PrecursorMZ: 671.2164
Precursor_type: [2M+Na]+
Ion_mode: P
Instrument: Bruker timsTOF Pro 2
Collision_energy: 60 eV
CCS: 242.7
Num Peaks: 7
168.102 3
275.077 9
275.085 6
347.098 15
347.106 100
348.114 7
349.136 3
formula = C15H20N2O4S
groups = lactone; tertiary amine; sulfonamide; benzene ring; piperidine
smiles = O=C1OCCC1N1CCCC(NS(=O)(=O)c2ccccc2)C1
